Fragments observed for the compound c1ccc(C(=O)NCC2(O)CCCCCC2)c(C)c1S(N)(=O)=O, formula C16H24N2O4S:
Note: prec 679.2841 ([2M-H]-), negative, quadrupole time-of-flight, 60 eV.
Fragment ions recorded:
'79.982': 28 <H2NO2S->
'170.028': 130 <C7H8NO2S->
'213.034': 26 <C8H9N2O3S->
'339.138': 999 <C16H23N2O4S->
Ion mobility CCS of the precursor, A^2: 252.9
